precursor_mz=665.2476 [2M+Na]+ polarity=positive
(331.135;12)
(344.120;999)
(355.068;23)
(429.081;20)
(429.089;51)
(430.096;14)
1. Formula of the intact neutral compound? C16H17F2N3O2
2. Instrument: Bruker timsTOF Pro 2
3. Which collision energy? 20 eV
4. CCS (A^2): 235.7
